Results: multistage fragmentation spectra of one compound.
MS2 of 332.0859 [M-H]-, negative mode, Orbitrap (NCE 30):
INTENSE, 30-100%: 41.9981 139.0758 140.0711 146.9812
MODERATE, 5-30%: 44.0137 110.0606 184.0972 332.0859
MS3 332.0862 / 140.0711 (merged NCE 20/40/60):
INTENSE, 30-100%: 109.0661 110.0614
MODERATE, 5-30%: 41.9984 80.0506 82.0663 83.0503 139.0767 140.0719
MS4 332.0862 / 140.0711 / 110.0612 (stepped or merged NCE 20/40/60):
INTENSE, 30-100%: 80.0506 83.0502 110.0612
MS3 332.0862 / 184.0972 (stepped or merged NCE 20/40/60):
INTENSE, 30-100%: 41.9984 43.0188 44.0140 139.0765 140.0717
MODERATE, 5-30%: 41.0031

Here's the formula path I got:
C15H17ClF2NO3-, minus C8H7ClF2O gives C7H10NO2-, minus CH2O gives C6H8NO-
C15H17ClF2NO3-, minus C6H3ClF2 gives C9H14NO3-
Give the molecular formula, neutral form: C15H18ClF2NO3
What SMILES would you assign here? O=C(NC(CCO)C1CCOCC1)c1cc(F)c(F)cc1Cl
